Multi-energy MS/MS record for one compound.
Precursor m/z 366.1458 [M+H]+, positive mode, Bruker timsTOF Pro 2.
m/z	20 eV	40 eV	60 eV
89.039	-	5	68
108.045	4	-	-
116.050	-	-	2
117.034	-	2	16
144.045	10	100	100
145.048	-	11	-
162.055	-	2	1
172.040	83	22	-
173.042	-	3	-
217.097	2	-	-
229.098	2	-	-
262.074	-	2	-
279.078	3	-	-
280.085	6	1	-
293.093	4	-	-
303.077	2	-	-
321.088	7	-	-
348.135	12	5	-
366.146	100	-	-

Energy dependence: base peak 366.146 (C20H20N3O4+) at low CE -> 144.045 (C9H6NO+) at high CE.
So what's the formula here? C20H19N3O4
Structure, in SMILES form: O=C(COc1ccc(NC(=O)c2cc3ccccc3c(=O)[nH]2)cc1)N(C)C
